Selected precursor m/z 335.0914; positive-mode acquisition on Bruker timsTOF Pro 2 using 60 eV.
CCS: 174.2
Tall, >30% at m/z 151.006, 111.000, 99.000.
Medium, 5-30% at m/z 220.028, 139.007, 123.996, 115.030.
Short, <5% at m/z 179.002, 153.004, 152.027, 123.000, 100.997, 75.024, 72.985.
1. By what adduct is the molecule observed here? [M+H]+
2. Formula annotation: C15H15ClN4O3
3. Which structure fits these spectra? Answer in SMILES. O=C(O)CN(C(=O)c1nc(C)n(-c2ccccc2Cl)n1)C1CC1
4. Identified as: 2-{1-[1-(2-chlorophenyl)-5-methyl-1H-1,2,4-triazol-3-yl]-N-cyclopropylformamido}acetic acid
